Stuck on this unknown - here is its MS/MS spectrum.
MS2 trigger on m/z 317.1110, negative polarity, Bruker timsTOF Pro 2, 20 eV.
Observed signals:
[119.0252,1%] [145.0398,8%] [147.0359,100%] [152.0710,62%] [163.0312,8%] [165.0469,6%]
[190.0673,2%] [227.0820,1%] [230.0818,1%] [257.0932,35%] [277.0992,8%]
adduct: [M-H]-
formula: C14H17F3N2O3
smiles: C1OCCCC1C(=O)NCc1ccncc1OCC(F)(F)F
name: N-{[3-(2,2,2-trifluoroethoxy)pyridin-4-yl]methyl}oxane-3-carboxamide
